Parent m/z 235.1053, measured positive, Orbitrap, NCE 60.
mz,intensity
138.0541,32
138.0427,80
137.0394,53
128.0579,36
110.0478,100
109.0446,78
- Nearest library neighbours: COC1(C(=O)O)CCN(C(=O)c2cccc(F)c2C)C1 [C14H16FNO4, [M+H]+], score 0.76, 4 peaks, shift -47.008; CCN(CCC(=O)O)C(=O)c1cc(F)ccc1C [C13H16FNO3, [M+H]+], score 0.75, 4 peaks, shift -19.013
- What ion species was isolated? [M+Na]+
- Formula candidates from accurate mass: C10H16N2O3 (-0.1 ppm), C8H18F2N2S (+1.0 ppm), C5H17ClN6O (+4.0 ppm)
- Assigned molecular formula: C10H16N2O3
- Which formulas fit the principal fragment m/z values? 138.0427 C6H6N2O2+, 128.0579 C5H8N2O2+, 110.0478 C5H6N2O+
- Please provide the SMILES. C(=O)(O)C1C2CCC(C2)N1C(=O)NCC
